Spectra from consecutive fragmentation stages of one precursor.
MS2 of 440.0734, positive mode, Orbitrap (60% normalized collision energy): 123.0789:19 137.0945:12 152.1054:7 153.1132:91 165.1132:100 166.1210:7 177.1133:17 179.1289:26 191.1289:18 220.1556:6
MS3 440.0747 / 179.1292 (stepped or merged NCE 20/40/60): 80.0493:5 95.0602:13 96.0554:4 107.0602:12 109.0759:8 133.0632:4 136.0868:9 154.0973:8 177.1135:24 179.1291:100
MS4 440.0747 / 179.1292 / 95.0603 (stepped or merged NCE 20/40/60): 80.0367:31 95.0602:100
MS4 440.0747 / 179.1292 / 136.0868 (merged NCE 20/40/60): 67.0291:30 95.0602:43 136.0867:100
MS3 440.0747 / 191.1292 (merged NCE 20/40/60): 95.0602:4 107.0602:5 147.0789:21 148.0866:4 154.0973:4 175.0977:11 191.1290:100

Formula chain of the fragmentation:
C17H23BrN5O2S+, minus C8H8BrNO2S gives C9H15N4+, minus C4H8N2 gives C5H7N2+
C17H23BrN5O2S+, minus C8H8BrNO2S gives C9H15N4+, minus C2H5N gives C7H10N3+
C17H23BrN5O2S+, minus C7H8BrNO2S gives C10H15N4+
{"adduct": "[M+H]+", "formula": "C17H22BrN5O2S", "smiles": "Cc1cc(N(C)C)nc(N2CCN(S(=O)(=O)c3ccc(Br)cc3)CC2)n1"}
